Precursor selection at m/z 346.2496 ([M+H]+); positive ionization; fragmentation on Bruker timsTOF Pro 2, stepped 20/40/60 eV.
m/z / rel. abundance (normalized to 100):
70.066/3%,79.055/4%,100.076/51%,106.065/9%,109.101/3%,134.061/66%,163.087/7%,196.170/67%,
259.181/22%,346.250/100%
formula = C20H31N3O2
precursor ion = C20H32N3O2+
name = 3-{[({1-[(morpholin-4-yl)methyl]cyclohexyl}methyl)amino]methyl}benzamide
smiles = NC(=O)c1cccc(CNCC2(CN3CCOCC3)CCCCC2)c1
